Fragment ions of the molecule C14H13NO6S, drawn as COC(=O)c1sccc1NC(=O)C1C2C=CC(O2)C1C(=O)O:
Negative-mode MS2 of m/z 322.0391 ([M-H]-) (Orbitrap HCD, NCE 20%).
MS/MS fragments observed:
-----
93.0340 <3> "C6H5O-";
137.0237 <4> "C7H5O3-";
156.0116 <100> "C6H6NO2S-";
165.0185 <15> "C8H5O4-";
210.0221 <5> "C9H8NO3S-";
254.0120 <14> "C10H8NO5S-"
-----
